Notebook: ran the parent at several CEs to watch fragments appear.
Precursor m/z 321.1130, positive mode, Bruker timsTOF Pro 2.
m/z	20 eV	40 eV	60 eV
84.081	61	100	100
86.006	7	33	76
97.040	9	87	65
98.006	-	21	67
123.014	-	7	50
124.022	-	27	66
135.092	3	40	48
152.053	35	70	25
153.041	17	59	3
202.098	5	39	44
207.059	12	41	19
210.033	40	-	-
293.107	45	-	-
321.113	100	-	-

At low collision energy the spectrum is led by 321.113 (C13H17N6O2S+); at high energy, 84.081 (C5H10N+) takes over.
ADDUCT: [M+H]+
FRAGMENTS: 153.041 C5H5N4O2+; 152.053 C8H10NS+; 124.022 C6H6NS+; 123.014 C6H5NS+; 98.006 C4H4NS+; 86.006 C3H4NS+; 84.081 C5H10N+
FORMULA: C13H16N6O2S
SMILES: NC(=O)Cn1cc(C(=O)N2CCCCC2c2nccs2)nn1
